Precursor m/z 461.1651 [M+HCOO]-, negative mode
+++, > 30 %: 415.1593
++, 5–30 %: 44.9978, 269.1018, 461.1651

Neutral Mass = 416.1682
Formula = C19H28O10
Fragments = 415.1593 C19H27O10-, 269.1018 C13H17O6-, 44.9978 CHO2-
Neutral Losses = CH2O2 (formic acid from the adduct) to 415.1593
Rdbe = 6
Class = Carbohydrates and carbohydrate conjugates
Smiles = CC1OC(OCC2OC(OCc3ccccc3)C(O)C(O)C2O)C(O)C(O)C1O
Name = hydrangeifolin I
Instrument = Orbitrap ID-X
Collision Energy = NCE 15%
